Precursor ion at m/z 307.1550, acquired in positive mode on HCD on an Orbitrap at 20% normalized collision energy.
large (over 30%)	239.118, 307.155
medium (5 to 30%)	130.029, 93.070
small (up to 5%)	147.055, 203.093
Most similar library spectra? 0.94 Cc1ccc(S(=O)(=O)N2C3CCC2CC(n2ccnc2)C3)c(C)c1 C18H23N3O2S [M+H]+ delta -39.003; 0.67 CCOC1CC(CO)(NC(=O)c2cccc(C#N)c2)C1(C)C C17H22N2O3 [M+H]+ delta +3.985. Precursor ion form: [M+H]+. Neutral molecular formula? C18H18N4O. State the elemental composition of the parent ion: C18H19N4O+. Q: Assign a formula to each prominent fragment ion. 239.118 C15H15N2O+, 130.029 C8H4NO+, 93.070 C7H9+. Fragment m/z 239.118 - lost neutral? C3H4N2. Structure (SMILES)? c1(C(=O)N2C3CCC2CC(n2cccn2)C3)cccc(C#N)c1.
